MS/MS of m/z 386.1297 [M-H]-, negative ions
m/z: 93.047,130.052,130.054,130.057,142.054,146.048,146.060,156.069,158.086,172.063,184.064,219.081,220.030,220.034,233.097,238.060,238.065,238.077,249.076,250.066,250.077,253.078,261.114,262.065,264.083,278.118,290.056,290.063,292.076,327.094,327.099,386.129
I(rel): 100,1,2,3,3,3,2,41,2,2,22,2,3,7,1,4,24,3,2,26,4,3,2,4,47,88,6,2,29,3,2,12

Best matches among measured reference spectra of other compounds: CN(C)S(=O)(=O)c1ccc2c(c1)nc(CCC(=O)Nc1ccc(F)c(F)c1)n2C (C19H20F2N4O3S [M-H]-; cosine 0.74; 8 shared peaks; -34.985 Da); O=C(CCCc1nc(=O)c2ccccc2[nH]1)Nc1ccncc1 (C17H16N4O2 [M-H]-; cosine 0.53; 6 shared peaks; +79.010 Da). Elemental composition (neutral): C18H21N5O3S. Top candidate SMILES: C(Cc1nc2cc(S(=O)(=O)N(C)C)ccc2n1C)C(=O)Nc1cccnc1. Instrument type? Bruker timsTOF Pro 2. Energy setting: 40 eV. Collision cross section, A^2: 195.3.
